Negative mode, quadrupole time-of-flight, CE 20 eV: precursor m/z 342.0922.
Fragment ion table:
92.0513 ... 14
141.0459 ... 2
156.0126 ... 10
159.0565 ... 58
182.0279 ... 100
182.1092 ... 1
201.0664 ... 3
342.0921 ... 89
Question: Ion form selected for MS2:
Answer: [M-H]-
Question: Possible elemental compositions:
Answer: C10H23ClN5O2PS (-1.1 ppm), C17H17N3O3S (+1.2 ppm), C15H14FN7S (-6.0 ppm), C9H13F4N7O3 (-6.2 ppm), C9H15F6N3O4 (+8.2 ppm); 76 CHNOPSFCl formulas within 10 ppm
Question: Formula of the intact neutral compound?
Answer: C17H17N3O3S
Question: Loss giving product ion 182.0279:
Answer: C9H8N2O
Question: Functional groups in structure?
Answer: amide; aniline nitrogen; sulfonamide; benzene ring; indole
Question: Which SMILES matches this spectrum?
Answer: O=C(NCCS(=O)(=O)Nc1ccccc1)c1cccc2cc[nH]c12
